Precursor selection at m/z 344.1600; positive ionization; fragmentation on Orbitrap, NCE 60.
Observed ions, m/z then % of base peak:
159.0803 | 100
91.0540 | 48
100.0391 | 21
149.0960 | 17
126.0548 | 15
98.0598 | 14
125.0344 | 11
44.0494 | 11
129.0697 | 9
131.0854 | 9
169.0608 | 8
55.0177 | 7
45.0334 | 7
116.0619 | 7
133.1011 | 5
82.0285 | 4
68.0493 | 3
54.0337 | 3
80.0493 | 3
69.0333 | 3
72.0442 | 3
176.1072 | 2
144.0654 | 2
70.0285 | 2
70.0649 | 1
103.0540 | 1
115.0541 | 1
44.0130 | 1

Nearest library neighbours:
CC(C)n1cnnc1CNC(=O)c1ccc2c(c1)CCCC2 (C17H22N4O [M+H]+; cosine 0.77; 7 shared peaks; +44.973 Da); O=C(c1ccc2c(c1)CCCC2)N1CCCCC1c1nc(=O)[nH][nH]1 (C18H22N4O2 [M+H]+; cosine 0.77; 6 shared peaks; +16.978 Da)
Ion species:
[M+H]+
Possible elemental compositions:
C18H21N3O4 (-1.4 ppm), C10H23ClFN7O3 (-2.2 ppm), C13H30ClN3OS2 (+2.5 ppm); 26 CHNOPSFCl formulas within 5 ppm
What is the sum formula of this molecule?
C18H21N3O4
Can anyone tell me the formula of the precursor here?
C18H22N3O4+
Main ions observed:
159.0803 C11H11O+, 131.0854 C10H11+, 129.0697 C10H9+, 125.0344 C5H5N2O2+, 91.0540 C7H7+
Peaks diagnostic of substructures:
91.0540 = benzyl/tropylium
Unsaturation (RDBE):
10
Contained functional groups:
amide; alcohol; benzene ring; pyrimidine
Suggested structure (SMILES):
O=C(NCc1cn(CCO)c(=O)[nH]c1=O)c1ccc2c(c1)CCCC2
